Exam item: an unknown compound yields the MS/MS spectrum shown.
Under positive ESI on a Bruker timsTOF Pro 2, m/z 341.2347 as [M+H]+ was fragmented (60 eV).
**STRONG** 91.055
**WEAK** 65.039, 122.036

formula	C20H28N4O
smiles	CCCN(C(=O)Nc1cnn(Cc2ccccc2)c1)C1CCCCC1
